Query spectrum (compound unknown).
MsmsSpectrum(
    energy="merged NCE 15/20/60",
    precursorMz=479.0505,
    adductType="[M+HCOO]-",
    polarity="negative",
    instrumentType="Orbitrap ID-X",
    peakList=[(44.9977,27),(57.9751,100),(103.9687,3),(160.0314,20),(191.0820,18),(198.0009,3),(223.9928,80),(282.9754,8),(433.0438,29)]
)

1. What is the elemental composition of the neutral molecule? C18H15FN4O4S2
2. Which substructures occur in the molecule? methoxy, aniline nitrogen, nitrile, sulfonamide, benzene ring, aryl fluoride
3. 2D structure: COc1ccc(CN(c2ncns2)S(=O)(=O)c2ccc(F)c(C#N)c2)c(OC)c1
